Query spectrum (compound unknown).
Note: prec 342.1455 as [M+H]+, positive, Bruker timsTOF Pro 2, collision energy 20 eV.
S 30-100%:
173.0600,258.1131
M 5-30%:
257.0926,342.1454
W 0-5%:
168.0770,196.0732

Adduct [M+H]+ -> M = 342.1455 - 1.0073 = 341.1382 Da
Considering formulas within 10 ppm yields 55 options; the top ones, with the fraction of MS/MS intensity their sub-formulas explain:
C11H19N9O2S -0.1 ppm, 100%
C18H19N3O4 +2.0 ppm, 100%
C13H20ClN7O2 +4.5 ppm, 100%
C12H20N7O3P +5.0 ppm, 100%
Parsimony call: C18H19N3O4 (+2.0 ppm, RDBE 11) beats C11H19N9O2S, which covers the fragments equally but needs more heteroatom kinds.
Explained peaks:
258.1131 C15H16NO3+, loss of C3H4N2O
173.0600 C11H9O2+, loss of C7H11N3O2
168.0770 C7H10N3O2+, loss of C11H10O2
Hence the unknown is Cc1nnc(C2COCCN2C(=O)c2cc3cc(C)c(C)cc3o2)o1, corresponding to C18H19N3O4.
